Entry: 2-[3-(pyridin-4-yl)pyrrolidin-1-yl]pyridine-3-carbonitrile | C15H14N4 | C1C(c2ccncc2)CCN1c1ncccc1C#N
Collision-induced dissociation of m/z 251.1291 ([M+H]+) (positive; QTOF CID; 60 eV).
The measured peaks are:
**Intense (30-100%)** 93.0578 104.0502 117.0577 118.0656 120.0811
**Moderate (5-30%)** 77.0392 78.0351 79.0422 80.0498 91.0547 103.0297
